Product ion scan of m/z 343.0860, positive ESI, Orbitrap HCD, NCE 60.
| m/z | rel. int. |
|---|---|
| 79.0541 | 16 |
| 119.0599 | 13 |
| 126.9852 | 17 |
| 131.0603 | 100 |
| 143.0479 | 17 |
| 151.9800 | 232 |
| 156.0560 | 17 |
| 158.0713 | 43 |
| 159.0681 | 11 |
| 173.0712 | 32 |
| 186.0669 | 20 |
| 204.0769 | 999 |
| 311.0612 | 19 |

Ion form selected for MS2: [M+H]+
Mass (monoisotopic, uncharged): 342.0787
Best-matching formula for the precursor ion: C16H15N4O3S+
Give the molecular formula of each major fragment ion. 158.0713 C9H8N3+, 151.9800 C6H2NO2S+
Propose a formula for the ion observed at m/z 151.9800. C6H2NO2S+
Which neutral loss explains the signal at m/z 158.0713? C7H7NO3S
Deduce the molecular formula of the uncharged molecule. C16H14N4O3S
Hydrogen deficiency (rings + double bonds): 12
Functional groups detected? ester, amide, methoxy, benzene ring, thiophene
SMILES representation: COC(=O)c1sccc1NC(=O)c1ncn(-c2ccc(C)cc2)n1
